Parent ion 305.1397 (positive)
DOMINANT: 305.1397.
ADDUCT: [M+H]+
FORMULA: C18H16N4O
PRECURSOR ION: C18H17N4O+
INSTRUMENT: Orbitrap ID-X
COLLISION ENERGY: NCE 20
